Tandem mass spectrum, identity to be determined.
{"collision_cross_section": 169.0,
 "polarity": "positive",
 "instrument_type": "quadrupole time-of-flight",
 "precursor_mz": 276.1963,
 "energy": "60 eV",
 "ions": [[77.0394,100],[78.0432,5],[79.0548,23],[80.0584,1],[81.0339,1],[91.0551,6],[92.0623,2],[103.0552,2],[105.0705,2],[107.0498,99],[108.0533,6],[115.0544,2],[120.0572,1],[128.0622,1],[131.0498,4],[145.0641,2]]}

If [M+H]+ is correct, the neutral compound is 276.1963 - 1.0073 = 275.1890 Da.
5 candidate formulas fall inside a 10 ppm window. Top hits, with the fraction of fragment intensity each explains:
C10H25N7S -0.7 ppm, 9%
C17H25NO2 +1.8 ppm, 93%
C14H26FNO3 -2.4 ppm, 0%
C12H26ClN5 +4.9 ppm, 39%
C10H22FN7O +7.4 ppm, 13%
Fragment-based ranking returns C17H25NO2; error = +1.8 ppm, RDBE = 6.
Consistent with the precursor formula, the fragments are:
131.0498 C9H7O+, loss of C8H19NO
107.0498 C7H7O+, loss of C10H19NO
91.0551 C7H7+, loss of C10H19NO2; benzyl/tropylium
79.0548 C6H7+, loss of C11H19NO2
77.0394 C6H5+, loss of C11H21NO2; phenyl
Fragment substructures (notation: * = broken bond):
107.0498 *Cc1cccc(O)c1
91.0551 *Cc1cccc(*)c1
77.0394 *c1cccc(*)c1
ID: Oc1cccc(CN(CC2CC2)CC(O)C2CCC2)c1  FORMULA: C17H25NO2
